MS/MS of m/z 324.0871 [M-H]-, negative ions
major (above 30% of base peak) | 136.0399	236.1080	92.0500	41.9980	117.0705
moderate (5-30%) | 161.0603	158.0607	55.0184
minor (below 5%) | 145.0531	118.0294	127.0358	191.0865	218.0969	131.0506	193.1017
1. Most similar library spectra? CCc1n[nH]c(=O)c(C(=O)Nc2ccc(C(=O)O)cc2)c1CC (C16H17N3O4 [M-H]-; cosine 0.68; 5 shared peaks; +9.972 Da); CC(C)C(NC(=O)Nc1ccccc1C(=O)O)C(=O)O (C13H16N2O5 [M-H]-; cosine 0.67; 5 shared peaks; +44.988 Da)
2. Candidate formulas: C10H16F5NO5 (-1.5 ppm), C18H15NO5 (-2.0 ppm), C9H14F3N7OS (+3.4 ppm); 32 CHNOPSFCl formulas within 5 ppm
3. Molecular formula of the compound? C18H15NO5
4. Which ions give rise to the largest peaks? 236.1080 C16H14NO-, 136.0399 C7H6NO2-, 117.0705 C9H9-, 92.0500 C6H6N-, 41.9980 CNO-
5. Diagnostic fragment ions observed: 41.9980 = cyanate
6. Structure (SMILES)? CC1(C(=O)Nc2ccccc2C(=O)O)Cc2ccccc2C(=O)O1
7. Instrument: Orbitrap ID-X
8. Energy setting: 45% (normalized)
